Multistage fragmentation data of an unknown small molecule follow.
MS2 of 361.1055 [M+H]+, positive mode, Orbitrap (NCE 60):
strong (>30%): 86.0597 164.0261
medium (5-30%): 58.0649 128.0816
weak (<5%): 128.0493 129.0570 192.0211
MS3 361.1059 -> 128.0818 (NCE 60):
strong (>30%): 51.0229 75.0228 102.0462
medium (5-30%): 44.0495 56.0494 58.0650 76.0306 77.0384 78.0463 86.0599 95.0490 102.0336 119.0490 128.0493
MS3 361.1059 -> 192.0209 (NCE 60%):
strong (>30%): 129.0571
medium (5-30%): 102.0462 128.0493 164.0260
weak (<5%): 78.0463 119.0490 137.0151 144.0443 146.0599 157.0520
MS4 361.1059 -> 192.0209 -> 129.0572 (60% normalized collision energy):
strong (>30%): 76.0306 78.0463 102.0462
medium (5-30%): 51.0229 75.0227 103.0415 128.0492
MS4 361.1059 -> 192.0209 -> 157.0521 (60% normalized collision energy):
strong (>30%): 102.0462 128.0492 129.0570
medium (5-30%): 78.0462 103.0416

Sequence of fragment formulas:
C17H18ClN4O3+ -(C12H8ClNO2)-> C5H10N3O+
C17H18ClN4O3+ -(C7H11N3O2)-> C10H7ClNO+ -(CClO)-> C9H7N+
C17H18ClN4O3+ -(C7H11N3O2)-> C10H7ClNO+ -(Cl)-> C10H7NO+
Q: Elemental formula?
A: C17H17ClN4O3
Q: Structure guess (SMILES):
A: c1(CC(=O)N2CCOC(c3noc(C)n3)C2)c[nH]c2ccc(Cl)cc12
